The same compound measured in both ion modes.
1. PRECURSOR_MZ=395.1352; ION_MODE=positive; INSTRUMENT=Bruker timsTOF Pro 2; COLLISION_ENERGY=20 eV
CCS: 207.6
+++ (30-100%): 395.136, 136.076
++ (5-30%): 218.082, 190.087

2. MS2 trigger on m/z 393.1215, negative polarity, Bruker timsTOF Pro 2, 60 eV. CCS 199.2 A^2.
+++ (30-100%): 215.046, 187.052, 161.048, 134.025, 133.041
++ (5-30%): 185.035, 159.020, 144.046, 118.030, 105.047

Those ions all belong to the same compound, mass 394.1279 from 395.1352 as [M+H]+, 394.1288 from 393.1215 as [M-H]-.
What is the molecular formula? C20H18N4O5
Annotate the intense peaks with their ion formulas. from the [M-H]- precursor, 215.046 C11H7N2O3-; 187.052 C10H7N2O2-; 134.025 C7H4NO2-; 133.041 C7H5N2O-; 118.030 C7H4NO-
Assigned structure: COc1ccc(N2CC(C(=O)Nc3ccc(-c4noc(=O)[nH]4)cc3)CC2=O)cc1
